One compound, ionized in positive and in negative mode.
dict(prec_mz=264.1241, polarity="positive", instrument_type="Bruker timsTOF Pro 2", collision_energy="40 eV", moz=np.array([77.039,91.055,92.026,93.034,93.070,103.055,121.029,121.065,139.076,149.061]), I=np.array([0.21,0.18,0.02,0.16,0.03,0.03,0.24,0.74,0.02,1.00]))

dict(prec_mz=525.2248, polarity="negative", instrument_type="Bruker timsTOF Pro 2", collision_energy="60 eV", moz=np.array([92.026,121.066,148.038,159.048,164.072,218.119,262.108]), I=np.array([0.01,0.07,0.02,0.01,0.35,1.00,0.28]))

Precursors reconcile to 263.1168 from 264.1241 as [M+H]+, 263.1160 from 525.2248 as [2M-H]-.
1. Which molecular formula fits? C14H17NO4
2. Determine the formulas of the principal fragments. from the [M+H]+ precursor, 149.061 C9H9O2+; 121.065 C8H9O+; 121.029 C7H5O2+; 91.055 C7H7+; 77.039 C6H5+
3. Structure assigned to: 1-(3-ethoxybenzoyl)pyrrolidine-3-carboxylic acid
4. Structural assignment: CCOc1cccc(C(=O)N2CCC(C(=O)O)C2)c1
